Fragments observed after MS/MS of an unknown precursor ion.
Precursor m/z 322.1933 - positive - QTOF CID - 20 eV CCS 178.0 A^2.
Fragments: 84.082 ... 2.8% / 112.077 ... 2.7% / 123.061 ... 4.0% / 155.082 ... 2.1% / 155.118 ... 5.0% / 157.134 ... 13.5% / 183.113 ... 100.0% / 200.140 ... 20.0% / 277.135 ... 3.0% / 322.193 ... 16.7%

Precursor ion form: [M+H]+
Top-ranked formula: C17H24FN3O2
Any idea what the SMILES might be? CCNC(=O)C1CCCN(C(=O)NC(C)c2cccc(F)c2)C1
